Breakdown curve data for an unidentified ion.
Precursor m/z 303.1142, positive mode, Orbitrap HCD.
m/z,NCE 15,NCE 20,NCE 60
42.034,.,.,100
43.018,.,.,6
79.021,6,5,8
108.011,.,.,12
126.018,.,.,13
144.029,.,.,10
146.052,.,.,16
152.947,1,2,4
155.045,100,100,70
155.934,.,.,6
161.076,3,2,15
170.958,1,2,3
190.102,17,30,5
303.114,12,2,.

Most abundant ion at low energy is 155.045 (C6H7N2O3+); at high energy it is 42.034 (C2H4N+).
What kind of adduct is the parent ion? [M+H]+
Formula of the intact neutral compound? C16H15FN2O3
SMILES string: O=C(O)c1coc(CN2CC=C(c3ccc(F)cc3)CC2)n1
